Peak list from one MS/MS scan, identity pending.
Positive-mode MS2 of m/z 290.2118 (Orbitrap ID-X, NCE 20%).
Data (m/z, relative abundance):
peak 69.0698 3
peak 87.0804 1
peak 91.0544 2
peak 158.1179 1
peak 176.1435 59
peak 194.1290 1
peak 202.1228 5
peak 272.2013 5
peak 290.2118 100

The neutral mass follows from [M+H]+ as 290.2118 - 1.0073 = 289.2045 Da.
Exam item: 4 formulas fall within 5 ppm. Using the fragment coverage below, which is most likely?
C11H27N7S -1.2 ppm, 4%
C18H27NO2 +1.2 ppm, 98%
C15H28FNO3 -2.8 ppm, 7%
C13H28ClN5 +4.1 ppm, 6%
C18H27NO2 is favoured by the fragmentation data (+1.2 ppm; RDBE 6).
Fragment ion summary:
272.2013 C18H26NO+, loss of water (H2O)
202.1228 C13H16NO+, loss of C5H12O
176.1435 C12H18N+, loss of C6H10O2
69.0698 C5H9+, loss of C13H19NO2
Annotation: CC(C)C(O)CC(=O)N1CCC(Cc2ccccc2)CC1, C18H27NO2
